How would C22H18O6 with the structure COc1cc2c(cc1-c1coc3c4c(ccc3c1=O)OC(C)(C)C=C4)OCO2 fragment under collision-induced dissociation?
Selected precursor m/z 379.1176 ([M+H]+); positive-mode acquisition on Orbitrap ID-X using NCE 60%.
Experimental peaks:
162.031 11
187.039 100
205.050 25
263.070 5
291.065 4
306.089 2
333.076 3
349.070 10
